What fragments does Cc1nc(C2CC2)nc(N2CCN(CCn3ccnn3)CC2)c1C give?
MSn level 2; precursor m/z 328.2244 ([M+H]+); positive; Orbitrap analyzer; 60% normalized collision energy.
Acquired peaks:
58.065	15	C3H8N+
68.049	13	C4H6N+
70.065	14	C4H8N+
94.065	9	C6H8N+
106.065	7
112.112	48
147.092	15	C9H11N2+
149.107	8	C9H13N2+
163.123	59
164.118	6	C9H14N3+
174.103	9	C10H12N3+
176.118	57	C10H14N3+
177.126	8	C10H15N3+
186.103	6	C11H12N3+
188.118	18	C11H14N3+
190.134	41	C11H16N3+
200.118	7	C12H14N3+
204.150	100	C12H18N3+
216.150	77	C13H18N3+
217.145	13	C12H17N4+
